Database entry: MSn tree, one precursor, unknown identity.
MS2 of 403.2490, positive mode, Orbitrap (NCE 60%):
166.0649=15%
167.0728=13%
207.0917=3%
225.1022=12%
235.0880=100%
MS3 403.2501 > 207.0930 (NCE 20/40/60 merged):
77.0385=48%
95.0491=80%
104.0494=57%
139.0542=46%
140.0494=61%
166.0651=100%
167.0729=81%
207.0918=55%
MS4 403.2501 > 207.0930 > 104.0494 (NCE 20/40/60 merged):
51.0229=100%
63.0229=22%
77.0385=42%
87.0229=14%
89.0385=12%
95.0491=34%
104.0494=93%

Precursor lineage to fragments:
C25H31N4O+ -(C11H20N2O)-> C14H11N2+ -(C7H5N)-> C7H6N+
Question: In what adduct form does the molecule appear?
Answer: [M+H]+
Question: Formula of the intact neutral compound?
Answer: C25H30N4O
Question: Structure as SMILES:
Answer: Cc1nc2cc(C(=O)N3CCCC(C4CCCNC4)C3)ccc2n1-c1ccccc1
